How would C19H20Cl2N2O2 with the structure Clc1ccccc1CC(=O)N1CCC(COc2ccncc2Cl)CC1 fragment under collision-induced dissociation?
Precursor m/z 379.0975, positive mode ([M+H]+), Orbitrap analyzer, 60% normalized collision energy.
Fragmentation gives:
{"msms": [[44.0493,3],[98.0960,100],[125.0149,12],[130.0051,8]]}
